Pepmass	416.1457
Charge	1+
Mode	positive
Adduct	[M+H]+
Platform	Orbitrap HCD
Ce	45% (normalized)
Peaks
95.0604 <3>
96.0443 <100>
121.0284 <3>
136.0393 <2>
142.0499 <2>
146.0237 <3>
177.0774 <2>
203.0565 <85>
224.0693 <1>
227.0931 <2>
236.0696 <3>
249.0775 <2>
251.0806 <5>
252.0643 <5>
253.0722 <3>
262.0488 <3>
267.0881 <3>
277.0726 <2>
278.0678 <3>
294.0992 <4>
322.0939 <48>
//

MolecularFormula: C21H17N7O3
Candidate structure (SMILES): Cc1c(C(=O)Nc2cccc(C(=O)Nc3ccncc3)c2)cnn1-c1ccc(=O)[nH]n1
